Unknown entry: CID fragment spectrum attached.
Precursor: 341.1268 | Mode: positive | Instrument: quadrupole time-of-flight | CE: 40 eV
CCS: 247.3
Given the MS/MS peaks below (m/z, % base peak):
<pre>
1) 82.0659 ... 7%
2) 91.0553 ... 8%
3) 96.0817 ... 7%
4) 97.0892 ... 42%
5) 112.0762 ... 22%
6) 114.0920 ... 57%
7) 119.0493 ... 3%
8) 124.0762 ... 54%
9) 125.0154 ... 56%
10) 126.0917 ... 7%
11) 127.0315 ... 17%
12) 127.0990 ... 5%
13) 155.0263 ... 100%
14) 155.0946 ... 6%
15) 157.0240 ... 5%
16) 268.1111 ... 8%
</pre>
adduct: [M+H]+
formula: C16H21ClN2O4
smiles: COCC1(C(N)=O)CCCN1C(=O)COc1ccc(Cl)cc1C
